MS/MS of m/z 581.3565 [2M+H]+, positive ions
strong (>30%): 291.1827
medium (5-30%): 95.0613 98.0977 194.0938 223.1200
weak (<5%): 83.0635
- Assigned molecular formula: C15H22N4O2
- Formula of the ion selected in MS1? C30H45N8O4+
- Any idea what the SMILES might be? O=C1CC(C(=O)NCc2ccnn2C)CN1C1CCCC1
- Instrument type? Bruker timsTOF Pro 2
- Energy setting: 20/40/60 eV combined
- Collision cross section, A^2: 232.1
